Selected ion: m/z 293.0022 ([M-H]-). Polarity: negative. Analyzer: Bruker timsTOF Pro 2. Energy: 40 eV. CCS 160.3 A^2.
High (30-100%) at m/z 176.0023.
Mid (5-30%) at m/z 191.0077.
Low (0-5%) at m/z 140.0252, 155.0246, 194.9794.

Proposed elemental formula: C10H7ClN6OS. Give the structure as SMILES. c12nnnn1c(SCC(N)=O)nc1ccc(Cl)cc12.
